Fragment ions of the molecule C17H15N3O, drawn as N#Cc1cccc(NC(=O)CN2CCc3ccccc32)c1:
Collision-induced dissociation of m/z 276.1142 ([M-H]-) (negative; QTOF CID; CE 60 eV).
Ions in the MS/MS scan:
90.036:98 115.030:22 116.051:44 117.046:999 156.034:80 157.042:704
